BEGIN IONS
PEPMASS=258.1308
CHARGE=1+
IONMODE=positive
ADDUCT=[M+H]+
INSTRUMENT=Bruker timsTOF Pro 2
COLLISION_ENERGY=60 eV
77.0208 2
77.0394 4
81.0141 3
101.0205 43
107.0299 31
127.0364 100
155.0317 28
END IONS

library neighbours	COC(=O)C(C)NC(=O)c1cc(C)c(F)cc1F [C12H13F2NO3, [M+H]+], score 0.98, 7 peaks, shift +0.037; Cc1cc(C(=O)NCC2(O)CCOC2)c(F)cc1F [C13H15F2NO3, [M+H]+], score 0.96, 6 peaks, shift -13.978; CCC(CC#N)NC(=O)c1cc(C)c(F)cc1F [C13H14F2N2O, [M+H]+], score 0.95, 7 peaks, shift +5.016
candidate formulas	C6H17F2N7S (+0.4 ppm), C13H17F2NO2 (+3.1 ppm), C7H20ClN5O3 (-7.6 ppm); 11 CHNOPSFCl formulas within 10 ppm
formula	C13H17F2NO2
smiles	c1c(F)c(C)cc(C(=O)NC(CO)C(C)C)c1F
